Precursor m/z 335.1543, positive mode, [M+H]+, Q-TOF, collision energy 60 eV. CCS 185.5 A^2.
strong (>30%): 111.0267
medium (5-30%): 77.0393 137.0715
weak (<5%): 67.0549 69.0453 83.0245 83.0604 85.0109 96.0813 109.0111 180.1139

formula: C16H22N4O2S
smiles: Cc1noc(C2CCN(CC(=O)NC(C)c3cccs3)CC2)n1
name: 2-[4-(3-methyl-1,2,4-oxadiazol-5-yl)piperidin-1-yl]-N-[1-(thiophen-2-yl)ethyl]acetamide
